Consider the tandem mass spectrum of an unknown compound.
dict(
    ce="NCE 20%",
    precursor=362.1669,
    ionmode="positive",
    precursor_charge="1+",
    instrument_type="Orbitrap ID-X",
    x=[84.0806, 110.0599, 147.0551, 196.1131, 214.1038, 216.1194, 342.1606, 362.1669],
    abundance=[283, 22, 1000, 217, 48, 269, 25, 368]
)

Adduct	[M+H]+
Precursor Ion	C19H22F2N3O2+
Diagnostic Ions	84.0806 = tetrahydropyridinium (piperidine type)
Formula	C19H21F2N3O2
Smiles	O=C(CC1CC(F)(F)C1)N1CCC(n2cnc3ccccc3c2=O)CC1
